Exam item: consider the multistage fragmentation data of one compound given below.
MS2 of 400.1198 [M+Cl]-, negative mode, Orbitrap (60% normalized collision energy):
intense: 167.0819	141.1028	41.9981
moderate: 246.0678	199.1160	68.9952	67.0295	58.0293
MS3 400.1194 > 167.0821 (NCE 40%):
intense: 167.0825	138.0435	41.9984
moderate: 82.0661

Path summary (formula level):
C18H24Cl2N3O3- -(C10H13Cl2NO)-> C8H11N2O2-
Question: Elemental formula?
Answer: C18H24ClN3O3
Question: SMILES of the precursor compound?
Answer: C(=O)(CC(NC(C)=O)c1ccc(Cl)cc1)NC1(C(=O)NC)CCCC1
